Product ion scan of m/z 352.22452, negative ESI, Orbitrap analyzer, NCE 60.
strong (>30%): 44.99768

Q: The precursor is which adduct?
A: [M+HCOO]-
Q: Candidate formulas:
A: C17H29N3O2 (+1.1 ppm), C10H29N9S (-1.1 ppm), C15H34NO3P (-4.3 ppm); 6 CHNOPSFCl formulas within 5 ppm
Q: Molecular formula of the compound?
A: C17H29N3O2
Q: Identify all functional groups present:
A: amide; urea; pyrrolidine
Q: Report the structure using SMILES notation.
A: CC1CN(C(=O)NC2CCC3CCCCC3C2)CC1C(N)=O
